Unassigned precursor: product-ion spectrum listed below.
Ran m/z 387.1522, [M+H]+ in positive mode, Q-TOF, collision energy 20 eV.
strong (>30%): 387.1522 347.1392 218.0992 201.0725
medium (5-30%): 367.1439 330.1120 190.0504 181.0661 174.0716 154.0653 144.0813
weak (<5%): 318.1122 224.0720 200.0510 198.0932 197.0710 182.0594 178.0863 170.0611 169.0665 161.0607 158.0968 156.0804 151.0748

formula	C21H20F2N2O3
name	3-{2-[4-(difluoromethoxy)-3-methoxyphenyl]ethyl}-1-(naphthalen-1-yl)urea
smiles	COc1cc(CCNC(=O)Nc2cccc3ccccc23)ccc1OC(F)F
